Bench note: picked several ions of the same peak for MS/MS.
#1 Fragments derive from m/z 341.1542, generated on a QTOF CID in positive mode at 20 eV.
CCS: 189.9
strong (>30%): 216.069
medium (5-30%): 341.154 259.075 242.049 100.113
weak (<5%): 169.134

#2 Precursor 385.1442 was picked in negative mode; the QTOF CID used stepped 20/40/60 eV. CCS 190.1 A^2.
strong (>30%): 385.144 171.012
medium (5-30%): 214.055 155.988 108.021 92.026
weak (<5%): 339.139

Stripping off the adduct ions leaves 340.1469 from 341.1542 as [M+H]+; 340.1460 from 385.1442 as [M+HCOO]-.
Formula: C16H24N2O4S
Fragments: from the [M+H]+ precursor, 259.075 C10H15N2O4S+; 242.049 C10H12NO4S+; 216.069 C9H14NO3S+; 100.113 C6H14N+
Smiles: CS(=O)(=O)c1ccc(OCCNC(=O)NC2CCCCC2)cc1
